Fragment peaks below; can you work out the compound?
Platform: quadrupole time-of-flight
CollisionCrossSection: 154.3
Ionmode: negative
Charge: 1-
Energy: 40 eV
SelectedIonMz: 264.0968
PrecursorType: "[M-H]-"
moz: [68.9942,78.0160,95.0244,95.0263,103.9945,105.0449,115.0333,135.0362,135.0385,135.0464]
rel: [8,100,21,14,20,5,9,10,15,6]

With [M-H]- as the ion type, we get M = 264.0968 + 1.0073 = 265.1041.
Of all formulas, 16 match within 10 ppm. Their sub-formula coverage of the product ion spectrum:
C11H18F2NO2P -0.9 ppm, 83%
C10H14F3N3O2 +1.0 ppm, 95%
C12H18ClF2NO -1.6 ppm, 79%
C13H13F2N3O +5.3 ppm, 93%
C10H17F2N3OS -7.4 ppm, 91%
m/z 68.9942 fits CF3- from C10H14F3N3O2 but has no sub-formula in C13H13F2N3O.
Formula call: C10H14F3N3O2 | +1.0 ppm | RDBE 4
Annotated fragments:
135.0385 C4H5F2N2O-, loss of C6H8FNO
105.0449 C6H5N2-, loss of C4H8F3NO2
103.9945 C3F2NO-, loss of C7H13FN2O
78.0160 C2H2F2N-, loss of C8H11FN2O2
68.9942 CF3-, loss of C9H13N3O2
These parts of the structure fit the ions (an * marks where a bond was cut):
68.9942 *C(F)(F)F
ID: Cc1noc(C)c1CN(C)C(=O)NCC(F)(F)F  FORMULA: C10H14F3N3O2
